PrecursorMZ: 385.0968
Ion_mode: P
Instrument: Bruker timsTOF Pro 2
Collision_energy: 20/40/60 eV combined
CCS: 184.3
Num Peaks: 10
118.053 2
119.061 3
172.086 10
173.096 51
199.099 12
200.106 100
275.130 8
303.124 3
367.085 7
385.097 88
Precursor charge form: [M+H]+. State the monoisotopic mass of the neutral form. 384.0892. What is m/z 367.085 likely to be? C18H15N4O3S+. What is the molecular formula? C18H16N4O4S. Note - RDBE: 13. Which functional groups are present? carboxylic acid, aniline nitrogen, sulfonamide, benzene ring. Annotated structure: O=C(O)c1cccc(S(=O)(=O)Nc2cccc(-c3nnc4n3CCC4)c2)c1.
